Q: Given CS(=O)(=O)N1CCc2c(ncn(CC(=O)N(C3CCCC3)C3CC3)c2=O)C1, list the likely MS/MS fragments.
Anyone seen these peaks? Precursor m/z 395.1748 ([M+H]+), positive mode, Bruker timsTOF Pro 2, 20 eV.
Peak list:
270.0549/100; 395.1756/46 "C18H27N4O4S+"; 126.1285/35 "C8H16N+"; 272.0524/6; 190.0616/3 "C9H8N3O2+"
CCS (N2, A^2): 199.8
